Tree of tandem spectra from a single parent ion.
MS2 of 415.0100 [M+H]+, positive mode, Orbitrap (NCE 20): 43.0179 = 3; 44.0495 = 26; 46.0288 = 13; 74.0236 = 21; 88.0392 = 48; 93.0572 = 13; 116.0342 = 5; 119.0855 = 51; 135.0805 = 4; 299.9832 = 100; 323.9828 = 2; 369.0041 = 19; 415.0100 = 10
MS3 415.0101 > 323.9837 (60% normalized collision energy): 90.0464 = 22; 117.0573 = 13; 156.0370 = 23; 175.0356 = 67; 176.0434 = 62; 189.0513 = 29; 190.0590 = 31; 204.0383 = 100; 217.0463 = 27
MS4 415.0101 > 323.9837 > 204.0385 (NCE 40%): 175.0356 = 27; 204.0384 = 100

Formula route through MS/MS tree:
C16H14BrF2N2O4+ -(C2H5NO3)-> C14H9BrF2NO+ -(C2H3BrN)-> C12H6F2O+
Neutral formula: C16H13BrF2N2O4. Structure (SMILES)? O=C(CC(N)C(=O)O)Nc1ccc(Oc2cc(F)c(F)cc2Br)cc1.
